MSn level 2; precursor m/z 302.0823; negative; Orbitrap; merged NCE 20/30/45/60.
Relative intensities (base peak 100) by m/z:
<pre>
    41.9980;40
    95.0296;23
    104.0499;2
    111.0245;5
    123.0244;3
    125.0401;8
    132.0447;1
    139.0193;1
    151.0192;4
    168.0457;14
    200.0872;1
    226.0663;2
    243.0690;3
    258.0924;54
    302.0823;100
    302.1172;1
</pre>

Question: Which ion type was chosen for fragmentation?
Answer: [M-H]-
Question: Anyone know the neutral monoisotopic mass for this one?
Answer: 303.0907
Question: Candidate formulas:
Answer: C10H23FNO2PS2 (+1.3 ppm), C16H14FNO4 (-3.7 ppm), C7H16F2N5O4P (-4.0 ppm); 28 CHNOPSFCl formulas within 5 ppm
Question: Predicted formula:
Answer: C16H14FNO4
Question: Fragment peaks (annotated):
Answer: 258.0924 C15H13FNO2-, 243.0690 C14H10FNO2-, 95.0296 C6H4F-, 41.9980 CNO-
Question: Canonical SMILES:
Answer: COc1ccc(F)cc1C(=O)NCc1ccc(C(=O)O)cc1
